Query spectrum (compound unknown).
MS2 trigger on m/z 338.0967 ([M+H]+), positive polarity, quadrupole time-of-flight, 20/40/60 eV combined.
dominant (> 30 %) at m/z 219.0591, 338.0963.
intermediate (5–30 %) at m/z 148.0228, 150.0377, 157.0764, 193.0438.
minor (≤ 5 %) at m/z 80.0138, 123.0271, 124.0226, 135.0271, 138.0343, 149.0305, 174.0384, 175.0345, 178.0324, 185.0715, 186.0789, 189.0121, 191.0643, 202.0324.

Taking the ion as [M+H]+, the neutral mass is 338.0967 - 1.0073 = 337.0894 Da.
How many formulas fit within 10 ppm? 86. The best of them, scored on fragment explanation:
C15H16FN3O3S -0.6 ppm, 100%
C18H15N3O2S +2.7 ppm, 100%
C10H11N9O5 +3.3 ppm, 100%
Candidates C18H15N3O2S and C10H11N9O5 share identical fragment coverage; final call C18H15N3O2S (+2.7 ppm, RDBE 13).
Formulas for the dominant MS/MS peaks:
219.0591 C11H11N2OS+, loss of C7H5NO
193.0438 C9H9N2OS+, loss of C9H7NO
191.0643 C10H11N2S+, loss of C8H5NO2
189.0121 C9H5N2OS+, loss of C9H11NO
186.0789 C11H10N2O+, loss of C7H6NOS
185.0715 C11H9N2O+, loss of C7H7NOS
80.0138 C4H2NO+, loss of C14H14N2OS
Bond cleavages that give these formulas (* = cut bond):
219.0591 *CCn1nc(-c2ccc(C)s2)ccc1=O
193.0438 *n1nc(-c2ccc(C)s2)ccc1=O
189.0121 *n1nc(-c2ccc(C)s2)ccc1=O
Assigned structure Cc1ccc(-c2ccc(=O)n(CCOc3cccc(C#N)c3)n2)s1; molecular formula C18H15N3O2S.
